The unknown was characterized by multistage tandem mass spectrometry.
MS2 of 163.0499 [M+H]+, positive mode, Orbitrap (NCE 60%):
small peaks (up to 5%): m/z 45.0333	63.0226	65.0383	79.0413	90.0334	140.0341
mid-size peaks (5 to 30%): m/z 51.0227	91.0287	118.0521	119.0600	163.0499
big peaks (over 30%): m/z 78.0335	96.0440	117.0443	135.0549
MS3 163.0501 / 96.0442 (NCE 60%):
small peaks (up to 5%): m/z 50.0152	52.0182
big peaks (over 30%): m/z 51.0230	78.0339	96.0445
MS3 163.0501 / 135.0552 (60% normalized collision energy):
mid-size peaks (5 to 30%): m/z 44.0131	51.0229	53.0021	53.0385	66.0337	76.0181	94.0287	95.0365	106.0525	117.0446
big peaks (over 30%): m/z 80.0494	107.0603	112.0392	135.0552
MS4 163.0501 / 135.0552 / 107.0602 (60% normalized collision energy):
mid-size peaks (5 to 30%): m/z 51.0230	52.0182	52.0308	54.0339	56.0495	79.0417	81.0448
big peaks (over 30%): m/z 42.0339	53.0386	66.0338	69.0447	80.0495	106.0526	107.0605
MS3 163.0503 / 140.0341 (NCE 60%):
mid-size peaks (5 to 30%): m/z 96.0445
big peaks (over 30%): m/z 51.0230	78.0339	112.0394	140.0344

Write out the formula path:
C8H7N2O2+, minus CO gives C7H7N2O+, minus CO gives C6H7N2+
Which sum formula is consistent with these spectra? C8H6N2O2
Suggested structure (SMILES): n1ccn2cc(C(=O)O)ccc12
